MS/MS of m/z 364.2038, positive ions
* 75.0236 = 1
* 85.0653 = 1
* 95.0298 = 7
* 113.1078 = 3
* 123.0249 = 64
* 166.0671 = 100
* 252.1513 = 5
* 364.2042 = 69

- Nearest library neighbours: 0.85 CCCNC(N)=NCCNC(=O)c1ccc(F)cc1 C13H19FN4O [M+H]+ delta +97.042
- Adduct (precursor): [M+H]+
- Which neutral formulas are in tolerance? C14H29F4N3OS (-0.6 ppm), C16H27F2N3O4 (-1.2 ppm), C19H26FN3O3 (+1.9 ppm), C17H23F2N7 (-4.9 ppm), C27H25N (-6.0 ppm); 43 CHNOPSFCl formulas within 10 ppm
- Formula: C19H26FN3O3
- Write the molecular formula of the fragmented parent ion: C19H27FN3O3+
- Give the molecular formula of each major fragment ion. 252.1513 C13H19FN3O+; 166.0671 C9H9FNO+; 123.0249 C7H4FO+; 113.1078 C6H13N2+; 95.0298 C6H4F+
- Enter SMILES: N(CCN1CCN(C(=O)C2CCCOC2)CC1)C(=O)c1ccccc1F
- MS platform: Bruker timsTOF Pro 2
- CE: 20/40/60 eV combined
- CCS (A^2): 195.2
